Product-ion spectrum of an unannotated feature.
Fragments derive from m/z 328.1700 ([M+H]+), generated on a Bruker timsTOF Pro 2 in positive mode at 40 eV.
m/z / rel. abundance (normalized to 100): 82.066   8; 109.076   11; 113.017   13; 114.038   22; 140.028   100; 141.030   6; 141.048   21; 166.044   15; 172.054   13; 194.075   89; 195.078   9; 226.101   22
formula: C15H25N3O3S
name: 1-[3-(2-methoxyethyl)-1,2,4-thiadiazol-5-yl]-4-[(oxolan-2-yl)methoxy]piperidine
smiles: c1(CCOC)nsc(N2CCC(OCC3CCCO3)CC2)n1
